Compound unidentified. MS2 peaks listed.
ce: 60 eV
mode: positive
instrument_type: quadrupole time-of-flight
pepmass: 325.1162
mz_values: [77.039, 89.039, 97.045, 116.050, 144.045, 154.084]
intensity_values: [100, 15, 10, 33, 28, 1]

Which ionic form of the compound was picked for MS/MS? [M+H]+
What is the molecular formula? C16H15F3N2O2
Putative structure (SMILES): O=C(c1cc(-c2ccccc2)no1)N1CCCC(C(F)(F)F)C1
